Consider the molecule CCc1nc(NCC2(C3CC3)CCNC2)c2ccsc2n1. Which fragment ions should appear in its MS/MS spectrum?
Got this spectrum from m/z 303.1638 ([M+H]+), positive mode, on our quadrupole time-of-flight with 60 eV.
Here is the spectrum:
dominant [over 30%]: 163.0330, 135.0018 | intermediate [5 to 30%]: 180.0596, 82.0652, 165.0492, 96.0808, 192.0601, 108.0812, 67.0539, 80.0492, 136.0218, 77.0385, 130.0524, 83.0729, 150.0258, 79.0549
CCS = 172.4
